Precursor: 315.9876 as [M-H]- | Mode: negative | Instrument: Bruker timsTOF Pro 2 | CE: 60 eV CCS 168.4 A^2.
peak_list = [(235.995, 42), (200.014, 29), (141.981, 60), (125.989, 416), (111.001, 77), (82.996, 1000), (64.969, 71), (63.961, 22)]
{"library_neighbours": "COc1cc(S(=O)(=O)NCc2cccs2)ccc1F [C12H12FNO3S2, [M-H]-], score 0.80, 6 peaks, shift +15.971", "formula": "C12H12ClNO3S2", "groups": "methoxy, sulfonamide, benzene ring, thiophene, aryl chloride", "smiles": "COc1cc(S(=O)(=O)NCc2cccs2)ccc1Cl"}
